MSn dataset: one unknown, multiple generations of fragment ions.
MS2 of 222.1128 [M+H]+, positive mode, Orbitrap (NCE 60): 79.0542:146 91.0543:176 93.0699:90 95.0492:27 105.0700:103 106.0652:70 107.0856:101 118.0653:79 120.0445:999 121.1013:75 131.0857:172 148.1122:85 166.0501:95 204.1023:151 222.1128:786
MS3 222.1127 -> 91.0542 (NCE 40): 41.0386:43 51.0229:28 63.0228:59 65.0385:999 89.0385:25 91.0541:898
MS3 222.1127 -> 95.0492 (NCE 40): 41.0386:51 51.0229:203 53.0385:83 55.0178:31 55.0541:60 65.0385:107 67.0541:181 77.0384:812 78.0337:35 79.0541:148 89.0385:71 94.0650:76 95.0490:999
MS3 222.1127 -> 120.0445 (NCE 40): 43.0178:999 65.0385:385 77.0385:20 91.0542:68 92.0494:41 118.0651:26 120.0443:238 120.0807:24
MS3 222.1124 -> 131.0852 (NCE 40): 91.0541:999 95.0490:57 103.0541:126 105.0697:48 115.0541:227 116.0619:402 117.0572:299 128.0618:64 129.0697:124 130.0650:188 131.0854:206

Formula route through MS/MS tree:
C12H16NO3+ -(C5H10O2)-> C7H6NO+
formula	C12H15NO3
name	6,6-dimethyl-2-oxo-1,2,5,6,7,8-hexahydroquinoline-3-carboxylic acid
smiles	C1c2cc(C(=O)O)c(=O)[nH]c2CCC1(C)C
